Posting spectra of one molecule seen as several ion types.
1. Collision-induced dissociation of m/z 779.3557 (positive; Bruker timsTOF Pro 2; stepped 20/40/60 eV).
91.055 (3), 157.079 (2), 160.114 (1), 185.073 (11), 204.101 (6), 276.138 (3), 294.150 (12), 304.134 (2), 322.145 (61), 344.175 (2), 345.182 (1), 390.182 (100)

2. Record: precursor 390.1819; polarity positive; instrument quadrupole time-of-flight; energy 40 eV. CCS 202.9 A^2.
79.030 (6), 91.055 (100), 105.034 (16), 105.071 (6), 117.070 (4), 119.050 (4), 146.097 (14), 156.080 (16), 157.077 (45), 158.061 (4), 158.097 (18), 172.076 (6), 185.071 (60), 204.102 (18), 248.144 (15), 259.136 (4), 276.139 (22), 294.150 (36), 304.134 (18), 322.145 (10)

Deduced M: 389.1742 from 779.3557 as [2M+H]+, 389.1746 from 390.1819 as [M+H]+.
Q: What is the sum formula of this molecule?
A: C23H23N3O3
Q: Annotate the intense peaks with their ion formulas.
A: from the [2M+H]+ precursor, 390.182 C23H24N3O3+, 322.145 C20H20NO3+, 294.150 C19H20NO2+, 204.101 C12H14NO2+, 185.073 C11H9N2O+
Q: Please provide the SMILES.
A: O=C(c1ccc(Cn2cccn2)cc1)N1CCC(C(=O)O)(c2ccccc2)CC1
